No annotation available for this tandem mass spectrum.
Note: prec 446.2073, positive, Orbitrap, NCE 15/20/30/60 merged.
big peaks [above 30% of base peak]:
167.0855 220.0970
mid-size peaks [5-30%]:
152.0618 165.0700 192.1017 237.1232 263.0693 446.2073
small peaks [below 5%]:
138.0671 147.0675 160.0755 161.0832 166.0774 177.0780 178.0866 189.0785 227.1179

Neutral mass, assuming [M+H]+: 446.2073 - 1.0073 = 445.2000 Da.
Note: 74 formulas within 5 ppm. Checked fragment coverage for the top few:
C26H27N3O4 -0.3 ppm, 100%
C21H28ClN7O2 +1.6 ppm, 100%
C19H27N9O2S -1.8 ppm, 100%
C20H28N7O3P +2.0 ppm, 100%
Equal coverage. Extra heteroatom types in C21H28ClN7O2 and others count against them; C26H27N3O4 stands (-0.3 ppm, RDBE 15).
Annotated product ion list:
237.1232 C12H17N2O3+, loss of C14H11NO
220.0970 C12H14NO3+, loss of C14H14N2O
192.1017 C11H14NO2+, loss of C15H14N2O2
189.0785 C11H11NO2+, loss of C15H17N2O2
167.0855 C13H11+, loss of C13H17N3O4
166.0774 C13H10+, loss of C13H18N3O4
165.0700 C13H9+, loss of C13H19N3O4
161.0832 C10H11NO+, loss of C16H17N2O3
160.0755 C10H10NO+, loss of C16H18N2O3
The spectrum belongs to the C26H27N3O4 compound COc1ccc(N2CC(NC(=O)NC(c3ccccc3)c3ccccc3)CC2=O)cc1OC.
